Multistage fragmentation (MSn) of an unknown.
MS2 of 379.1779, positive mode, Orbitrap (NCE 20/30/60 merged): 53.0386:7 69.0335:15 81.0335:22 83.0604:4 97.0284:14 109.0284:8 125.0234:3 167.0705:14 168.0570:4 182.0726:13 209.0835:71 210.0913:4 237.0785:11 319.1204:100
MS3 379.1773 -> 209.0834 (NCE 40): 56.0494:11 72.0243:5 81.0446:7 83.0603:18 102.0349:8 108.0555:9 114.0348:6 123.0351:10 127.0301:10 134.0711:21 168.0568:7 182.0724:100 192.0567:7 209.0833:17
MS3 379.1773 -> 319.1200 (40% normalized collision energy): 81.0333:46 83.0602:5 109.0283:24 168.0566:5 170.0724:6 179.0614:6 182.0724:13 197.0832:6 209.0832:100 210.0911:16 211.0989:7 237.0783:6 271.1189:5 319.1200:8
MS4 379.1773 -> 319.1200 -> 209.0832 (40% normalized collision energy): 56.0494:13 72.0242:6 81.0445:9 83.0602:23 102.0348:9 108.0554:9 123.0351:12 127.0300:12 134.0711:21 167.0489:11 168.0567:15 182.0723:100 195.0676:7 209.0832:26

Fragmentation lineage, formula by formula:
C18H24FN4O4+ -(C9H14O3)-> C9H10FN4O+
C18H24FN4O4+ -(C3H8O)-> C15H16FN4O3+ -(C6H6O2)-> C9H10FN4O+
Q: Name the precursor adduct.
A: [M+H]+
Q: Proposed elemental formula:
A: C18H23FN4O4
Q: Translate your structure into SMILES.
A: Cc1nc(N2CCN(C(=O)c3ccc(COC(C)C)o3)CC2)[nH]c(=O)c1F
